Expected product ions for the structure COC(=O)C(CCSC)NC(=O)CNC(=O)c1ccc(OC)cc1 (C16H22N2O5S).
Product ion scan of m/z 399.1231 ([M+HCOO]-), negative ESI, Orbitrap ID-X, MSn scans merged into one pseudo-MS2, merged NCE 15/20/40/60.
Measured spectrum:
M/Z       Abund     Annotation
353.1157  93        C16H21N2O5S-
321.0894  41        C15H17N2O4S-
278.0842  6         C14H16NO3S-
277.1001  76        C14H17N2O2S-
273.0870  3         C14H13N2O4-
229.0971  13        C13H13N2O2-
170.0271  24        C7H8NO2S-
158.0275  6         C6H8NO2S-
150.0553  100       C8H8NO2-
102.0346  10        C7H4N-
46.9957   37        CH3S-
44.9975   18        CHO2-
41.9981   69        CNO-
